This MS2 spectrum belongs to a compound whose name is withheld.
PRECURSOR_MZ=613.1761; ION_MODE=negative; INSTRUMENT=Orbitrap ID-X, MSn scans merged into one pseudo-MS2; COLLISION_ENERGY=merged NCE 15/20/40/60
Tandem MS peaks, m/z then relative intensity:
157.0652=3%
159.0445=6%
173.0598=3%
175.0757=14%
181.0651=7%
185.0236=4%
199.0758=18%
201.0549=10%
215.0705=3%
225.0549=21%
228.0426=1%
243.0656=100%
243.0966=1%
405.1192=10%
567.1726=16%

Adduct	[M+HCOO]-
Formula	C26H32O14
Name	Mulberroside A
Smiles	OCC1OC(Oc2cc(O)cc(C=Cc3ccc(OC4OC(CO)C(O)C(O)C4O)cc3O)c2)C(O)C(O)C1O
Main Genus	Morus
